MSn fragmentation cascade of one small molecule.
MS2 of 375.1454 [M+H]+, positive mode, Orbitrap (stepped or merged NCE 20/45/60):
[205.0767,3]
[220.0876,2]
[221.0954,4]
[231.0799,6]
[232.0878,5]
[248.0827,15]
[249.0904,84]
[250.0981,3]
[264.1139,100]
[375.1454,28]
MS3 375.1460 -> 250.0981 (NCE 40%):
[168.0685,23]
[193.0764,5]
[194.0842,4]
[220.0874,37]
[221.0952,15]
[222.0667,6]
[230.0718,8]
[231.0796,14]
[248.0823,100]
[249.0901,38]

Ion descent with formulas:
C21H19N4O3+ -(C6H7NO2)-> C15H12N3O+
formula: C21H18N4O3
smiles: COc1ccc2c(n1)c(CCNC(=O)c1ccco1)c1n2Cc2cccnc2-1
name: nmdpef
